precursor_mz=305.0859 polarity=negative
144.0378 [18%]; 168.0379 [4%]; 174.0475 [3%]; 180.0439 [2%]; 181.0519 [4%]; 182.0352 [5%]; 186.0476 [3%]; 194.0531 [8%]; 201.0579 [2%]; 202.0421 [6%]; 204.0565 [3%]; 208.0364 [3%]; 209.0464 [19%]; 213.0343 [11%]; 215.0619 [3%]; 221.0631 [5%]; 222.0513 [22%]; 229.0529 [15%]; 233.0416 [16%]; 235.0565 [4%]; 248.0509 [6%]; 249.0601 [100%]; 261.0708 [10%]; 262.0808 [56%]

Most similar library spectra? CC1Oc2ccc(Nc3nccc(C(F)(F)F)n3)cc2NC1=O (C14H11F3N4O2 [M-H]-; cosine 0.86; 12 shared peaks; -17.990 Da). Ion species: [M-H]-. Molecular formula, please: C14H12F2N4O2. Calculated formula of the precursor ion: C14H11F2N4O2-. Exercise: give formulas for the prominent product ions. 262.0808 C13H10F2N3O-; 249.0601 C11H7F2N4O-; 209.0464 C11H5N4O-. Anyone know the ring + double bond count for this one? 10. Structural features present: lactam; aniline nitrogen; benzene ring; pyrimidine. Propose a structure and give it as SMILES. CC1Oc2ccc(Nc3cc(C(F)F)ncn3)cc2NC1=O. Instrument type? Bruker timsTOF Pro 2. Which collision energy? 40 eV. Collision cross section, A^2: 169.0.
